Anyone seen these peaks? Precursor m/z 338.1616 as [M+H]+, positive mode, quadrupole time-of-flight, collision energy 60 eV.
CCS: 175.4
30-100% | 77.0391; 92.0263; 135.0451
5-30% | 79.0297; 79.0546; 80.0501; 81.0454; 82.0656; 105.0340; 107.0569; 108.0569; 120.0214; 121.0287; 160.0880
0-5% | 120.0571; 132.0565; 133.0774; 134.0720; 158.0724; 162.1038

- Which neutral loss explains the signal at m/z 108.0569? C13H14N2O2
- What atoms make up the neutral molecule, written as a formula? C18H19N5O2
- Notes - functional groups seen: methoxy; benzene ring; piperidine
- Best-matching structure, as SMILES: C1CC(c2noc(-c3ccccc3OC)n2)CCN1c1cnccn1
